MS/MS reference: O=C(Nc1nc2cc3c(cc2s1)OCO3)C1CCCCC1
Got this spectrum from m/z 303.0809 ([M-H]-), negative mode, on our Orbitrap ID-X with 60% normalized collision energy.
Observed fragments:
dominant [over 30%]: 165.0119 [C7H5N2OS-]	138.0011 [C6H4NOS-]	190.9911 [C8H3N2O2S-]
intermediate [5 to 30%]: 193.0068 [C8H5N2O2S-]	164.0042 [C7H4N2OS-]	151.0868	162.9963 [C7H3N2OS-]	274.0771 [C14H14N2O2S-]	191.9989 [C8H4N2O2S-]	165.9959 [C7H4NO2S-]
minor [up to 5%]: 82.9955	57.9751	132.0321	275.0850 [C14H15N2O2S-]	230.0636 [C13H12NOS-]
